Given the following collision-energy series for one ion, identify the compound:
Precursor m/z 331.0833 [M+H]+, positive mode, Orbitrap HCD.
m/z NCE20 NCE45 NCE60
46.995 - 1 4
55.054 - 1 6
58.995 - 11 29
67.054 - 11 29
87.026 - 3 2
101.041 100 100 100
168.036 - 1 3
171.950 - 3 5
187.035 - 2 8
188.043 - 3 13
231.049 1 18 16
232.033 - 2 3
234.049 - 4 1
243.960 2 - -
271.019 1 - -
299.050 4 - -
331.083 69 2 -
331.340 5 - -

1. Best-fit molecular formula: C13H13F3N4OS
2. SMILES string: O=C(NC1CCCSC1)c1nc(C(F)(F)F)n2ccncc12
3. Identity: N-(thian-3-yl)-3-(trifluoromethyl)imidazo[1,5-a]pyrazine-1-carboxamide
